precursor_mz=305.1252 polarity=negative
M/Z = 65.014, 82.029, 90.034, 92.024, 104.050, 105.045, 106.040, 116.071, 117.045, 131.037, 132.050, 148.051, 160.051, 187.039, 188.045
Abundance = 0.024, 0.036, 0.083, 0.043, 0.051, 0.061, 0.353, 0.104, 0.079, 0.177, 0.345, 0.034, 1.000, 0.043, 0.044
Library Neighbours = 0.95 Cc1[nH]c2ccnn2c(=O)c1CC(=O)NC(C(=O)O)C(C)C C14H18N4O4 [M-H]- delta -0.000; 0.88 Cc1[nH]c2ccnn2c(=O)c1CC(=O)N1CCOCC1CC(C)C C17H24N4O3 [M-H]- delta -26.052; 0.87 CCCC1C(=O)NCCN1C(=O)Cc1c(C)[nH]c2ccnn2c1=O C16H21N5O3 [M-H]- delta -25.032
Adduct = [M-H]-
Neutral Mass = 306.1328
Formula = C14H18N4O4
Precursor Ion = C14H17N4O4-
Fragments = 160.051 C8H6N3O-; 116.071 C5H10NO2-; 106.040 C5H4N3-
Smiles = CCCN(CC(=O)O)C(=O)Cc1c(C)[nH]c2ccnn2c1=O
Instrument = Bruker timsTOF Pro 2
Collision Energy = 60 eV
Ccs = 166.6
